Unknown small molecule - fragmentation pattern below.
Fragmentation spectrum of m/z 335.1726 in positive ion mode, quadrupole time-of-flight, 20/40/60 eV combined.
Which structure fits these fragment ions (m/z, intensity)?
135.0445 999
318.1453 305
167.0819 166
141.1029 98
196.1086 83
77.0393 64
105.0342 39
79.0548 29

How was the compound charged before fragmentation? [M+H]+
Write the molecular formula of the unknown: C16H22N4O4
Structure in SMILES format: NC(=O)NCC1CCCN(C(=O)NCc2ccc3c(c2)OCO3)C1
